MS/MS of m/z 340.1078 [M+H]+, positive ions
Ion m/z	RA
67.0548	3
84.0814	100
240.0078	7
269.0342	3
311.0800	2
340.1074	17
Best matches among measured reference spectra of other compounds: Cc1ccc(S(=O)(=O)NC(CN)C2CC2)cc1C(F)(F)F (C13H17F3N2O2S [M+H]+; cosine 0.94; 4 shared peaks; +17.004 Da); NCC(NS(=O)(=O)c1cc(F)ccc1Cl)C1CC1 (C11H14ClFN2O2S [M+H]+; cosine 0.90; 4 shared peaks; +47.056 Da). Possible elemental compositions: C21H13N3O2 (-0.7 ppm), C13H17N5O4S (+1.2 ppm), C14H18N3O5P (+6.2 ppm); 72 CHNOPSFCl formulas within 10 ppm. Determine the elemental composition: C13H17N5O4S. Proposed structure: Cn1c(=O)[nH]c(=O)c2cc(S(=O)(=O)NC(CN)C3CC3)cnc21. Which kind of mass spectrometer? Bruker timsTOF Pro 2. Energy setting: 20 eV. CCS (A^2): 195.6.
